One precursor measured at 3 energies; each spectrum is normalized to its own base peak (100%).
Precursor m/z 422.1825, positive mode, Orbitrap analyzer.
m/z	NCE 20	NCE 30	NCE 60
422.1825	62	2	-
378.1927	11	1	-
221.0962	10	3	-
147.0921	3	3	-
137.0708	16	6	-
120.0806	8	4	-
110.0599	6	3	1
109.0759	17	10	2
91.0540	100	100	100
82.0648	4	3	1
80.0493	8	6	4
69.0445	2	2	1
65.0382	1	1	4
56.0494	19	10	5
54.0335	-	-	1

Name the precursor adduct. [M+H]+
Elemental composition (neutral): C22H23N5O4
Best-matching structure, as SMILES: O=C(NCC(=O)N1CC(n2cc(COc3ccccc3)nn2)C1)OCc1ccccc1
